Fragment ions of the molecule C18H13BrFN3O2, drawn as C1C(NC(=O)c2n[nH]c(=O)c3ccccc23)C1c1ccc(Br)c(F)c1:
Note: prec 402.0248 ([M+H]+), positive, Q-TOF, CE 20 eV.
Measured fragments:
+++ [>30%]: 173.035 201.051 202.061 402.025 | ++ [5-30%]: 134.052 200.972 202.056
Ion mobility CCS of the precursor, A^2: 186.4
